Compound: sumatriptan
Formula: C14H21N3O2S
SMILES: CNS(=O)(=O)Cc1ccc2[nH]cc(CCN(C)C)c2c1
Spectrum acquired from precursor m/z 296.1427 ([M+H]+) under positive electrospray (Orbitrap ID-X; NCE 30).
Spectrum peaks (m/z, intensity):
58.065;100 C3H8N+
157.089;8 C11H11N+
158.097;5 C11H12N+
201.139;4 C13H17N2+
251.085;16 C12H15N2O2S+
